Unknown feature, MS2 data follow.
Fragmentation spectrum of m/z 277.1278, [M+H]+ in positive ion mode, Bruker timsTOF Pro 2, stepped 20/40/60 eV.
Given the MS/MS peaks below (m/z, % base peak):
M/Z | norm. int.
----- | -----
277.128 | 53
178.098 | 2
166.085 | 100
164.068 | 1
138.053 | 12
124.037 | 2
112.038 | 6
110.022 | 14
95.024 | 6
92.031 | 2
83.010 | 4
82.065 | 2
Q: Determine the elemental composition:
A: C11H15F3N4O
Q: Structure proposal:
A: O=C(NC1CCCN(CC(F)(F)F)C1)c1cc[nH]n1
